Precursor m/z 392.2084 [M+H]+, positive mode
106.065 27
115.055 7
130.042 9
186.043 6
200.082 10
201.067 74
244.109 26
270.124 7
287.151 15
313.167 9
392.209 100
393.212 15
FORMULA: C22H25N5O2
RDBE: 13
SMILES: COc1ccccc1-c1cc(C(=O)N2CCN(C(C)c3ccccn3)CC2)[nH]n1
INSTRUMENT: Bruker timsTOF Pro 2
COLLISION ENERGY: 20/40/60 eV combined
CCS: 204.2
